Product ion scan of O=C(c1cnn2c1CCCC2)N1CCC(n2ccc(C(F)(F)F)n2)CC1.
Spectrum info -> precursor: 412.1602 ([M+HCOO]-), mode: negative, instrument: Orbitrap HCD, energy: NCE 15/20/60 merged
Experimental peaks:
	44.9978(100)
	135.0178(18)
	276.0985(11)
